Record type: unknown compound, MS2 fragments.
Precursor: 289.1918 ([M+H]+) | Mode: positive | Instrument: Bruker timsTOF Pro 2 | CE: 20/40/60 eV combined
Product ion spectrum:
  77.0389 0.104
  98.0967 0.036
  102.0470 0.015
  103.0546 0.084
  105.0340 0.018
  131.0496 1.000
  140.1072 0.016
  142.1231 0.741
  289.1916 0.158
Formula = C17H24N2O2
Smiles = OCCN1CCC(CNCc2cc3ccccc3o2)CC1
